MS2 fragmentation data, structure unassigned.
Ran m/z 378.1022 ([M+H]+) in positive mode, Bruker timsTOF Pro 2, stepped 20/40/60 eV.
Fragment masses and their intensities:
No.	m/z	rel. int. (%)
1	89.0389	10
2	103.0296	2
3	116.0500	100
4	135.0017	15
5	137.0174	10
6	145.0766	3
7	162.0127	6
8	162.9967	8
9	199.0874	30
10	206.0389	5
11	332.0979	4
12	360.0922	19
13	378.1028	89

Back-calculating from [M+H]+, 378.1022 - 1.0073 yields a neutral mass of 377.0949 Da.
Within 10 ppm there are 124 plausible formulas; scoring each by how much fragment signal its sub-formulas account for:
C11H17ClFN9OS 0.0 ppm, 89%
C10H17FN9O2PS +0.4 ppm, 100%
C13H14F3N5O5 +0.6 ppm, 95%
C19H15N5O2S +0.7 ppm, 100%
C16H16FN5O3S -2.3 ppm, 89%
Tied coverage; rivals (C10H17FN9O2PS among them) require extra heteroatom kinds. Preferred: C19H15N5O2S, +0.7 ppm, RDBE 15.
Main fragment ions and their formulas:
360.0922 C19H14N5OS+, loss of water (H2O)
199.0874 C12H11N2O+, loss of C7H5N3OS
162.9967 C7H3N2OS+, loss of C12H13N3O
137.0174 C6H5N2S+, loss of C13H11N3O2
135.0017 C6H3N2S+, loss of C13H13N3O2
116.0500 C8H6N+, loss of C11H10N4O2S
89.0389 C7H5+, loss of C12H11N5O2S
Structural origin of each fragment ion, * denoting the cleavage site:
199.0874 *C1CCN(Cc2ccc(C#N)cc2)C1=O
162.9967 *C(=O)c1nc2cccnc2s1
137.0174 *c1nc2cccnc2s1
135.0017 *c1nc2cccnc2s1
The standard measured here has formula C19H15N5O2S and structure N#Cc1ccc(CN2CCC(NC(=O)c3nc4cccnc4s3)C2=O)cc1.
